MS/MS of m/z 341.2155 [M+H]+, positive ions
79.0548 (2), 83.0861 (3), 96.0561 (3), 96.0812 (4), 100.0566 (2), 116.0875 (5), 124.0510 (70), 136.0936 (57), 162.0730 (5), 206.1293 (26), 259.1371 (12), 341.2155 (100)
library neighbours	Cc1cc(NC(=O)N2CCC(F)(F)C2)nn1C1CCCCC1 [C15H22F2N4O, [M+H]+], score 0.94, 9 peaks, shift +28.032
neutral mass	340.2075
candidate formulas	C14H27F3N4O2 (-1.1 ppm), C17H26F2N4O (+2.2 ppm), C15H31F2N2O2P (-2.6 ppm); 26 CHNOPSFCl formulas within 10 ppm
formula	C17H26F2N4O
smiles	Cc1cc(NC(=O)N2CCC(C(F)F)CC2)nn1C1CCCCC1
instrument	Bruker timsTOF Pro 2
collision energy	stepped 20/40/60 eV
ccs	188.5
